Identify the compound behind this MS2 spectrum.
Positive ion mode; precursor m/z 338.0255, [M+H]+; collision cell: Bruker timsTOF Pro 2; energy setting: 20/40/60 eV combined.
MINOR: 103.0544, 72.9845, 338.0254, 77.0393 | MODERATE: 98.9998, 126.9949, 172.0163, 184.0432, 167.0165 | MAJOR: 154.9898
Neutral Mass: 337.0176
Formula: C15H12ClNO4S
Rdbe: 10
Groups: amide; phenol; benzene ring; aryl chloride
Smiles: O=C(NC1CS(=O)(=O)c2ccccc21)c1cc(Cl)ccc1O
Name: 5-chloro-N-(1,1-dioxo-2,3-dihydro-1lambda6-benzothiophen-3-yl)-2-hydroxybenzamide
